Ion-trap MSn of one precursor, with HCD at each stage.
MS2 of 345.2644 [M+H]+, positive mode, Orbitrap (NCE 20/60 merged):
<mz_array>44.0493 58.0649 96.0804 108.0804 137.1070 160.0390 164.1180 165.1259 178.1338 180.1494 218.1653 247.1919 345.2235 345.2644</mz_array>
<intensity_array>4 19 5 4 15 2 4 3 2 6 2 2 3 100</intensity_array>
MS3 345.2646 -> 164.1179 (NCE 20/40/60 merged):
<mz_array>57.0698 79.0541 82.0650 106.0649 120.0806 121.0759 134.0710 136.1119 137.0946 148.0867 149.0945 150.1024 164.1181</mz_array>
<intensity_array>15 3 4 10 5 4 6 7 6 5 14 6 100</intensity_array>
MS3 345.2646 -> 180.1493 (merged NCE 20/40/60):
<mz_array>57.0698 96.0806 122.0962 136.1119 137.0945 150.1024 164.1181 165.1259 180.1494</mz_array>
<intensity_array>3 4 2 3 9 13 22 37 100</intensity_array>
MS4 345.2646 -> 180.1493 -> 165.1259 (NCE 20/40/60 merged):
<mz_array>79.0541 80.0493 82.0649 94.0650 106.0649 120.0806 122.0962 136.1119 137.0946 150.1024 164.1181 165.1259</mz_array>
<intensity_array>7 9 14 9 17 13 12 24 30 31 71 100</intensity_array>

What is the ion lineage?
C20H33N4O+ -(C11H19NO)-> C9H14N3+
C20H33N4O+ -(C10H15NO)-> C10H18N3+ -(CH3)-> C9H15N3+
- Determine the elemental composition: C20H32N4O
- Canonical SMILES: CC(C)(C)c1ccc(N2CC3CN(CC4CCCOC4)CC3C2)nn1
